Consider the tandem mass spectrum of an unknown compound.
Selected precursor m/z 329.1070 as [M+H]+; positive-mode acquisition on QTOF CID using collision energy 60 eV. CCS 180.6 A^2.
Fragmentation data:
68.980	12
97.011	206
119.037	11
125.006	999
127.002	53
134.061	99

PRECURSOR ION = C16H17N4O2S+
FRAGMENTS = 125.006 C6H5OS+; 97.011 C5H5S+
FORMULA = C16H16N4O2S
RDBE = 11
GROUPS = amide, methoxy, benzene ring, thiophene
SMILES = N(Cc1n[nH]c(-c2ccc(OC)cc2)n1)C(=O)c1ccc(C)s1
